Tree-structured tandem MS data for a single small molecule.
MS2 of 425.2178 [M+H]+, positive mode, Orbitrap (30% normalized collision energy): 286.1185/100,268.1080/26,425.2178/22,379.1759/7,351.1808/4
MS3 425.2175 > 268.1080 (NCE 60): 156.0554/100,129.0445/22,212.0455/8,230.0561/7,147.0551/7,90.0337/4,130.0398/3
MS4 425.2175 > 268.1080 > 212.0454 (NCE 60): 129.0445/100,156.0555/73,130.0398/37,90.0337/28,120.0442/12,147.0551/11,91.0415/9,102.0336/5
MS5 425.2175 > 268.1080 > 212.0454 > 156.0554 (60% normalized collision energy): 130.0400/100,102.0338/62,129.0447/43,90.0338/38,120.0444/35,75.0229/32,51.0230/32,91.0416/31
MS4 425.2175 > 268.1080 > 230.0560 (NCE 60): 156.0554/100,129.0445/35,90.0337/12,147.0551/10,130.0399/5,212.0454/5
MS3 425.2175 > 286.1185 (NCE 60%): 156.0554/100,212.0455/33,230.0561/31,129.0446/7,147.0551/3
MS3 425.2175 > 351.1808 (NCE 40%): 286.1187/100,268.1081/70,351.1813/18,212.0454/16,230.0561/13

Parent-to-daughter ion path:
C23H29N4O4+ -(C8H15NO2)-> C15H14N3O2+ -(C4H8)-> C11H6N3O2+ -(C2O2)-> C9H6N3+
C23H29N4O4+ -(C3H6O2)-> C20H23N4O2+
Give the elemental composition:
C23H28N4O4
Record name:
ETHYL 1-[5-(2-METHYLPROPYL)-4-OXO-4H,5H-PYRAZOLO[1,5-A]QUINOXALINE-2-CARBONYL]PIPERIDINE-3-CARBOXYLATE
Any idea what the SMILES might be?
CCOC(=O)C1CCCN(C(=O)c2cc3c(=O)n(CC(C)C)c4ccccc4n3n2)C1
